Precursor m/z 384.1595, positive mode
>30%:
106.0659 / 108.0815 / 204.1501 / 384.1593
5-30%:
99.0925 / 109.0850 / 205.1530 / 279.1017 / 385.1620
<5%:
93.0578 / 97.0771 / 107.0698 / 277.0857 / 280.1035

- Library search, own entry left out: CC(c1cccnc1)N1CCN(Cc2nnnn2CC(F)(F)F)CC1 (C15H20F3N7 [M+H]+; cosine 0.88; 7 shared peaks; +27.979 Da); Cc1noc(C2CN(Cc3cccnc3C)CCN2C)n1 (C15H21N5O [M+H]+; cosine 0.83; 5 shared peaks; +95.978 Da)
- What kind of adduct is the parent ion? [M+H]+
- Calculate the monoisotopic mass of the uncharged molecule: 383.1513
- Formula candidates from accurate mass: C20H22ClN5O (+2.4 ppm), C20H21F4NO2 (+3.6 ppm), C12H26ClN7O3S (+4.1 ppm); 95 CHNOPSFCl formulas within 10 ppm
- Identify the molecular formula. C20H22ClN5O
- For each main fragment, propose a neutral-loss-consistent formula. 279.1017 C13H16ClN4O+; 204.1501 C12H18N3+; 108.0815 C7H10N+; 106.0659 C7H8N+; 99.0925 C5H11N2+
- SMILES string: Cc1ncccc1CN1CCN(Cc2nc(-c3ccc(Cl)cc3)no2)CC1
- Instrument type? Bruker timsTOF Pro 2
- CE: 20 eV
- CCS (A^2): 204.8
